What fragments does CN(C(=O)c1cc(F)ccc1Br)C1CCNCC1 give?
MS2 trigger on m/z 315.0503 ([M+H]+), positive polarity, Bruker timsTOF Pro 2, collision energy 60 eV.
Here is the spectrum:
(82.0650,36)
(84.0814,213)
(94.0220,173)
(172.9402,999)
(200.9347,323)
(200.9456,178)
(201.9441,21)
(213.9653,42)
Collision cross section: 158.8
